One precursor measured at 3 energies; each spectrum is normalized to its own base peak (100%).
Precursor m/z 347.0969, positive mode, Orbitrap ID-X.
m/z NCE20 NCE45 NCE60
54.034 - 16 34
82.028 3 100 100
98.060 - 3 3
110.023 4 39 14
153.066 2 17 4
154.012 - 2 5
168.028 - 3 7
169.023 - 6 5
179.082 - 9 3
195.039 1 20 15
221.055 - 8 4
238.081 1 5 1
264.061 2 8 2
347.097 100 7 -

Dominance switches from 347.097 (C16H16FN4O2S+) to 82.028 (C4H4NO+) across the collision energy range.
- Fragmented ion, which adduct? [M+H]+
- Molecular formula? C16H15FN4O2S
- Structure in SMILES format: Cc1cc(C(=O)N2CCN(c3nc4ccc(F)cc4s3)CC2)no1
